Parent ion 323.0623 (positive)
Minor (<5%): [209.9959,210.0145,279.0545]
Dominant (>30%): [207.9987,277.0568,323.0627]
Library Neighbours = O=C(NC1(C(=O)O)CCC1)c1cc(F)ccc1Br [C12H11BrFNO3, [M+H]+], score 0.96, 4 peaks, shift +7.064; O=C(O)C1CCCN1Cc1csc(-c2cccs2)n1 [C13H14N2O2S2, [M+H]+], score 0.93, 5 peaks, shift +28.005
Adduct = [M+H]+
Candidate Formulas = C15H15ClN2O2S (+2.3 ppm), C11H5F3N8O (+3.7 ppm), C16H7F5N2 (+6.5 ppm); 100 CHNOPSFCl formulas within 10 ppm
Formula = C15H15ClN2O2S
Smiles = O=C(O)C1CCCN1Cc1csc(-c2ccc(Cl)cc2)n1
Name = 1-{[2-(4-chlorophenyl)-1,3-thiazol-4-yl]methyl}pyrrolidine-2-carboxylic acid
Instrument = Bruker timsTOF Pro 2
Collision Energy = 20 eV
Ccs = 173.3
